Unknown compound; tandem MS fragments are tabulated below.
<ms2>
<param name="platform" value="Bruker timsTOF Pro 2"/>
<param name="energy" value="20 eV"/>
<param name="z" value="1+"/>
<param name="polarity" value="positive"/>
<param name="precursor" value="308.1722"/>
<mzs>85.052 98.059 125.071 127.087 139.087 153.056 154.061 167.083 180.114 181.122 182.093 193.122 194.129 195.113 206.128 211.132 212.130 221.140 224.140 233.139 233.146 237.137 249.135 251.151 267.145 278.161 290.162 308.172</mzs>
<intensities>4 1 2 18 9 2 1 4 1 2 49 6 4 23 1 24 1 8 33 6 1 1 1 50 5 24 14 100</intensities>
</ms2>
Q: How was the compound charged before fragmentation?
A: [M+H]+
Q: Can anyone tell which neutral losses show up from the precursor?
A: CH2O (formaldehyde) to 278.161
Q: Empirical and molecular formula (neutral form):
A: C14H21N5O3
Q: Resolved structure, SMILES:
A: COCCn1cc(C2OCCC2NCc2nonc2C)cn1
